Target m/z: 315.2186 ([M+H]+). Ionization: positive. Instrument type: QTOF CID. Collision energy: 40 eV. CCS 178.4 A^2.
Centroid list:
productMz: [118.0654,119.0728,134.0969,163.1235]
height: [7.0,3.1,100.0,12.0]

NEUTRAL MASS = 314.2107
PRECURSOR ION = C18H27N4O+
FRAGMENTS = 163.1235 C10H15N2+, 134.0969 C9H12N+, 118.0654 C8H8N+
FORMULA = C18H26N4O
RDBE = 8
GROUPS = secondary amine, pyridine, pyrazole
NAME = rac-[1-(3-ethylpyridin-2-yl)ethyl]({[(2R,3S)-2-(1-methyl-1H-pyrazol-4-yl)oxolan-3-yl]methyl})amine
SMILES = CCc1cccnc1C(C)NCC1CCOC1c1cnn(C)c1
